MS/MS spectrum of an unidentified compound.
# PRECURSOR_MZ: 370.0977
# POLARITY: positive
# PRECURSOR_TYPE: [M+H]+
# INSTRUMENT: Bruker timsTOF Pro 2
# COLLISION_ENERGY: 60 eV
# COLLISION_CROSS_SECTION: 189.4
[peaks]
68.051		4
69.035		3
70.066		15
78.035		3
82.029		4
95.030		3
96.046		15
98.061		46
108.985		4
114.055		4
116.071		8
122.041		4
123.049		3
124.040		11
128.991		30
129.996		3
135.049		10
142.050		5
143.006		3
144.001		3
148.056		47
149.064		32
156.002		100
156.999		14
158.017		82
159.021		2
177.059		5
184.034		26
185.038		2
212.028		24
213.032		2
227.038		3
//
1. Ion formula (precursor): C16H18ClFN3O4+
2. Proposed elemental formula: C16H17ClFN3O4
3. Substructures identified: carboxylic acid; lactam; urea; benzene ring; pyrrolidine; aryl fluoride; aryl chloride
4. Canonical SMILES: C(=O)(NC1CCN(c2ccc(F)c(Cl)c2)C1=O)N1CCC(C(=O)O)C1
5. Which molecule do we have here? 1-{[1-(3-chloro-4-fluorophenyl)-2-oxopyrrolidin-3-yl]carbamoyl}pyrrolidine-3-carboxylic acid
